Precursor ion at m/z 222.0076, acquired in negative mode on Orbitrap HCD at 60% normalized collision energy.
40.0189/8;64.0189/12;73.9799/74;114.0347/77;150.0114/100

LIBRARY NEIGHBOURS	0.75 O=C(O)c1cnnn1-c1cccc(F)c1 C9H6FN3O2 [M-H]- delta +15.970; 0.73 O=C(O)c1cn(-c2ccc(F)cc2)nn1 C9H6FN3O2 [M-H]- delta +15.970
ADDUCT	[M-H]-
FORMULA	C9H6ClN3O2
GROUPS	carboxylic acid, benzene ring, aryl chloride
NAME	1-(2-chlorophenyl)-1H-1,2,3-triazole-5-carboxylic acid
SMILES	O=C(O)c1cnnn1-c1ccccc1Cl
